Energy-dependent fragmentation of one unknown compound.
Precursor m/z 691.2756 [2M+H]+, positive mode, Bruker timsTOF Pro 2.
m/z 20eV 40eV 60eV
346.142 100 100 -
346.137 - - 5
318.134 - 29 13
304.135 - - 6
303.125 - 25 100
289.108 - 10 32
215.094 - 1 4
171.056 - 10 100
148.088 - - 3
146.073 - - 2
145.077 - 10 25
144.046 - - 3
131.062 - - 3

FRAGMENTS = 346.142 C18H16N7O+, 171.056 C10H7N2O+, 145.077 C9H9N2+
FORMULA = C18H15N7O
SMILES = Cn1nnnc1-c1cccc(NC(=O)c2cnn(-c3ccccc3)c2)c1
